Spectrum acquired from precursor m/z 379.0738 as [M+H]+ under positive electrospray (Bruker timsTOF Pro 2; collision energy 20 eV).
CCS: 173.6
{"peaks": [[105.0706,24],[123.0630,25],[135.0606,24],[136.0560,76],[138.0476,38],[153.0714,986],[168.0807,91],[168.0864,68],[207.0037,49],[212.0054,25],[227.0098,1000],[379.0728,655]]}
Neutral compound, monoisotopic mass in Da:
378.0661
Formula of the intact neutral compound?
C15H14F4N2O3S
Key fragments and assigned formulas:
227.0098 C6H6F3N2O2S+, 153.0714 C9H10FO+, 136.0560 C8H7FN+
Connectivity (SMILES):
COCC(NS(=O)(=O)c1ccc(C(F)(F)F)nc1)c1ccc(F)cc1
